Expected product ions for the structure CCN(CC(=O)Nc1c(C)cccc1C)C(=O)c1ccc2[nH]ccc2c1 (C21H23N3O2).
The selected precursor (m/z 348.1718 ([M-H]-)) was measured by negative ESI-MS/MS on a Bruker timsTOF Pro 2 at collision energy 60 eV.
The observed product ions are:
+++, 30-100%: 120.0807 [C8H10N-]
++, 5-30%: 205.1342 [C12H17N2O-], 187.1244 [C12H15N2-], 130.0665 [C9H8N-], 115.0423 [C8H5N-]
+, 0-5%: 148.0777 [C9H10NO-], 146.0588 [C9H8NO-], 141.0447 [C9H5N2-], 130.0599, 116.0510 [C8H6N-]
CCS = 218.6
